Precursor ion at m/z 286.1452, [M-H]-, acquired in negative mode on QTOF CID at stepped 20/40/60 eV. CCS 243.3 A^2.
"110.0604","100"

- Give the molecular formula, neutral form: C17H21NO3
- What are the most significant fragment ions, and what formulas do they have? 110.0604 C6H8NO-
- Which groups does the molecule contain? carboxylic acid, amide, benzene ring
- Elucidated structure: CCC(CNC(=O)C1CC=CC1)(C(=O)O)c1ccccc1
